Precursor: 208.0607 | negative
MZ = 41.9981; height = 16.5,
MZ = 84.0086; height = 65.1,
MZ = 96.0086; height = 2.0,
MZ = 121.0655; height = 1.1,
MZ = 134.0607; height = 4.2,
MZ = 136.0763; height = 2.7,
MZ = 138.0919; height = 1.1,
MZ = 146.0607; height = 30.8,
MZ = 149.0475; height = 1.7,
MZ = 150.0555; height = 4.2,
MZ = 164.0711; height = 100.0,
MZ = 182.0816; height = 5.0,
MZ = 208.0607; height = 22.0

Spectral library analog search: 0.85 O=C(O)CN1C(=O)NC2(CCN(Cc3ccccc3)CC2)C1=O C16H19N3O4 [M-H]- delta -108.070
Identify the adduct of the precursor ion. [M-H]-
What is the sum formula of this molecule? C10H11NO4
Parent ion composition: C10H10NO4-
From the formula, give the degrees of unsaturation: 6
Proposed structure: O=C(O)CN1C(=O)C2CC=CCC2C1=O
Which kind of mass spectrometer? Orbitrap ID-X
Collision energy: stepped or merged NCE 20/30/60
